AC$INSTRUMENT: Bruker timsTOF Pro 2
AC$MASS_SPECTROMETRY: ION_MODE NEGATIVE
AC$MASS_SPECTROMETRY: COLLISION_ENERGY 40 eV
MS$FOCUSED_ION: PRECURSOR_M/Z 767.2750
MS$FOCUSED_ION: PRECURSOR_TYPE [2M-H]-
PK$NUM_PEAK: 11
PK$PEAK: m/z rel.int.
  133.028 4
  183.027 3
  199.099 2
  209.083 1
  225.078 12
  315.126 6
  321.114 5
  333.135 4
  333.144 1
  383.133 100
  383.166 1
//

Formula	C20H18F2N4O2
Smiles	O=C(Cc1ccccc1OC(F)F)Nc1cccc(-c2nc(C3CC3)n[nH]2)c1
